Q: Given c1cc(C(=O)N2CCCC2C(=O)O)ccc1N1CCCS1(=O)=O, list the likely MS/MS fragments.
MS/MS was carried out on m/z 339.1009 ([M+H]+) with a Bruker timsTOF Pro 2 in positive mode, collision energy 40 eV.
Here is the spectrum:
  Ion m/z Rel. Int.       ion
 104.0500         3    C7H6N+
 117.0580         2    C8H7N+
 132.0451        39   C8H6NO+
 160.0758         4 C10H10NO+
 224.0380       100 C10H10NO3S+
 226.0358         9
CCS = 180.5
